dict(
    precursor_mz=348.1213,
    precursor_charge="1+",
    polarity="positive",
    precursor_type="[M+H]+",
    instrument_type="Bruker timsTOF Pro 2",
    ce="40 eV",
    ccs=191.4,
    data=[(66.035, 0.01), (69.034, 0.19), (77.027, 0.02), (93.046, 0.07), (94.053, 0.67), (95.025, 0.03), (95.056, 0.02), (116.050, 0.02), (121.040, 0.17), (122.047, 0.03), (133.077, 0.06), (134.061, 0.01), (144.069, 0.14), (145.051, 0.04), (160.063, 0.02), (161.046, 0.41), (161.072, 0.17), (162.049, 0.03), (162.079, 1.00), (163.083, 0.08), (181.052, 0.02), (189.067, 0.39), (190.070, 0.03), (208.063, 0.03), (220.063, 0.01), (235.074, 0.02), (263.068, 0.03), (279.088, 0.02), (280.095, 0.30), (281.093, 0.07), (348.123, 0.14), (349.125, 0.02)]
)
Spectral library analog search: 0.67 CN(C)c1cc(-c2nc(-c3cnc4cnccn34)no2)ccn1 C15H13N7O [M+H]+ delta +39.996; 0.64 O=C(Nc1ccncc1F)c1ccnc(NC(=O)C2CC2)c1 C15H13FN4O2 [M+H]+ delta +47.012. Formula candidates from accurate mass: C19H16F3NO2 (+2.0 ppm), C17H13N7O2 (+2.7 ppm), C14H17ClF3N5 (+4.5 ppm), C10H22FN3O7S (-6.4 ppm), C22H13N5 (-8.8 ppm); 77 CHNOPSFCl formulas within 10 ppm. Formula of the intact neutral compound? C17H13N7O2. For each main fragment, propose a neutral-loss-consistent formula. 280.095 C13H10N7O+; 161.072 C9H9N2O+; 161.046 C7H5N4O+; 144.069 C9H8N2+; 121.040 C6H5N2O+; 94.053 C5H6N2+; 93.046 C5H5N2+; 69.034 C4H5O+. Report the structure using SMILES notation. O=C(Nc1cc(-c2nc(-c3cnc4cnccn34)no2)ccn1)C1CC1. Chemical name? N-[4-(3-{imidazo[1,2-a]pyrazin-3-yl}-1,2,4-oxadiazol-5-yl)pyridin-2-yl]cyclopropanecarboxamide.
